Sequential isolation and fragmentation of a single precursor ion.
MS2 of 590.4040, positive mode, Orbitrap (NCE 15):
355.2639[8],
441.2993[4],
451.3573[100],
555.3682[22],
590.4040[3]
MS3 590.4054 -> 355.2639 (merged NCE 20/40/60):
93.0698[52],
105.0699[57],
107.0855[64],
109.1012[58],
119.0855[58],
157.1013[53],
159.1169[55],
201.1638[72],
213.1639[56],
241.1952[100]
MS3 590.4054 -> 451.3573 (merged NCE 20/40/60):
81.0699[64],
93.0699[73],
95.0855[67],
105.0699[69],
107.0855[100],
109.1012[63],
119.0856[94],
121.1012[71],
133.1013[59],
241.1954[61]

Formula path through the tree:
C34H56NO7+ -(C10H21NO5)-> C24H35O2+
C34H56NO7+ -(C3H9NO5)-> C31H47O2+
adduct: [M+NH4]+
formula: C34H52O7
class: Prenol lipids / Triterpenoids
smiles: C=C(CCC(C)C1CCC2(C)C3=C(CC(O)C12C)C1(C)CCC(OC(=O)CC(=O)O)C(C)(C)C1CC3)C(C)C(=O)O
reported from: Piptoporus betulinus
